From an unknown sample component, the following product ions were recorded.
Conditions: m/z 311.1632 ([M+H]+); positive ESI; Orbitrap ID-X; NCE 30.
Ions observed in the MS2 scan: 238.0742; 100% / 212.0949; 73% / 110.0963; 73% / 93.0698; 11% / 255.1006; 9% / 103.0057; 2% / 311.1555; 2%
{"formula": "C15H23ClN4O", "smiles": "CC(C)(C)NC(=O)N1C2CCC1CC(n1cc(Cl)cn1)C2"}
